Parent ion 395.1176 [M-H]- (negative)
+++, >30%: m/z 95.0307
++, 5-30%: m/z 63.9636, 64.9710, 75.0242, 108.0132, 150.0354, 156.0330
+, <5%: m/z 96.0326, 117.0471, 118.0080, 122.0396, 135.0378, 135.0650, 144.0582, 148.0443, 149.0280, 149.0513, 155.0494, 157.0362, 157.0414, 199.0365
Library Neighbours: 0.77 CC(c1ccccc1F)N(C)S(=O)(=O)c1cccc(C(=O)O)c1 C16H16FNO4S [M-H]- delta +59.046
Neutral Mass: 396.1268
Candidate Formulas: C19H28Cl2F2S (-2.0 ppm), C18H14F2N8O (-2.5 ppm), C17H21FN4O4S (-4.7 ppm), C15H28Cl2F2O5 (-8.4 ppm), C12H24ClF3N4O3S (+9.9 ppm); 171 CHNOPSFCl formulas within 10 ppm
Formula: C17H21FN4O4S
Fragments: 108.0132 C2H6NO2S-, 95.0307 C6H4F-, 63.9636 O2S-
Groups: amide; sulfonamide; benzene ring; piperidine; pyrazole; aryl fluoride
Smiles: CN(C)S(=O)(=O)C1CCCN(C(=O)c2nn(-c3ccccc3F)cc2O)C1
Instrument: Bruker timsTOF Pro 2
Collision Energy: 60 eV
Ccs: 191.1
